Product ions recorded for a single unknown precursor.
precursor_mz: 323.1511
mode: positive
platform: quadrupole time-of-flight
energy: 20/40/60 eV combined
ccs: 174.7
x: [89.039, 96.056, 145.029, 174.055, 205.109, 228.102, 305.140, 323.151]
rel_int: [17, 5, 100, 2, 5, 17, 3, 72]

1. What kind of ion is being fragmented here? [M+H]+
2. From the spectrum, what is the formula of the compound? C18H18N4O2
3. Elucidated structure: O=C(c1cc2ccccc2o1)N1CCC(Nc2cccnn2)CC1
